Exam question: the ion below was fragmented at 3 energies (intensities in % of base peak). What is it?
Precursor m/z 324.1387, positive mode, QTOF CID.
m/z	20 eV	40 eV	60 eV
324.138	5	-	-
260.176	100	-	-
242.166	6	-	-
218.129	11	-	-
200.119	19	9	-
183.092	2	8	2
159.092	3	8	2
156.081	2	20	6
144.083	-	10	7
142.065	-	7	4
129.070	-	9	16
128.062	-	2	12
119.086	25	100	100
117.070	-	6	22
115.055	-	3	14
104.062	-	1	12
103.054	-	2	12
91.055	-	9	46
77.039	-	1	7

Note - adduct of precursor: [M+H]+
For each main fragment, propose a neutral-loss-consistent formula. 119.086 C9H11+, 117.070 C9H9+, 104.062 C8H8+, 103.054 C8H7+, 91.055 C7H7+
Formula: C15H21N3O3S
Name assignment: {5-[(2,6-dimethylphenyl)methanesulfonyl]-4-propyl-4H-1,2,4-triazol-3-yl}methanol
Predicted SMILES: CCCn1c(CO)nnc1S(=O)(=O)Cc1c(C)cccc1C
